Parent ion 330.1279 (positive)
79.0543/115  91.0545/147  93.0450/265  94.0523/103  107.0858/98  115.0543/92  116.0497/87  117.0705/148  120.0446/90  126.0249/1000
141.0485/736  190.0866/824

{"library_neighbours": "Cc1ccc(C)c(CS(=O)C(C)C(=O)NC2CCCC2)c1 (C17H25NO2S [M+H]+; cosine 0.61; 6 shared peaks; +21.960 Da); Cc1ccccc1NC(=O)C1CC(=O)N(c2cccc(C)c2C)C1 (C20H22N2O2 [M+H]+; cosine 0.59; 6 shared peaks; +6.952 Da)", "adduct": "[M+H]+", "candidate_formulas": "C9H21ClFN7OS (+1.6 ppm), C17H19N3O2S (+2.5 ppm), C19H20ClNO2 (+7.2 ppm), C10H24N3O5PS (+9.7 ppm); 56 CHNOPSFCl formulas within 10 ppm", "formula": "C17H19N3O2S", "groups": "amide, thioether, pyridine", "smiles": "CSc1ccc(NC(=O)c2cc3c([nH]c2=O)CCCCC3)cn1", "name": "N-[6-(methylsulfanyl)pyridin-3-yl]-2-oxo-1H,2H,5H,6H,7H,8H,9H-cyclohepta[b]pyridine-3-carboxamide", "instrument": "Bruker timsTOF Pro 2", "collision_energy": "60 eV", "ccs": "183.4"}
